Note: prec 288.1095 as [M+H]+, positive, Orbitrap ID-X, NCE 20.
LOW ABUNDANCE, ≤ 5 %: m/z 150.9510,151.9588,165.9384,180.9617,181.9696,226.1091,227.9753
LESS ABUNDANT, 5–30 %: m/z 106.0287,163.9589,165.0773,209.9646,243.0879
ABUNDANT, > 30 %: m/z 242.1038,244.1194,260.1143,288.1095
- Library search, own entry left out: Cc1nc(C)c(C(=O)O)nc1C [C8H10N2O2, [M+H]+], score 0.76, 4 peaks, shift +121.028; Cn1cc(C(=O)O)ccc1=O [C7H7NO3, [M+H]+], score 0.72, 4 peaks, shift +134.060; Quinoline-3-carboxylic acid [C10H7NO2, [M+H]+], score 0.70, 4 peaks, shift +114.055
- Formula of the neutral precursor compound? C13H13N5O3
- Moieties: carboxylic acid, amide, pyridine
- Resolved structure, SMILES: Cc1nnc(NC(=O)c2ccc(C(=O)O)nc2)n1C1CC1
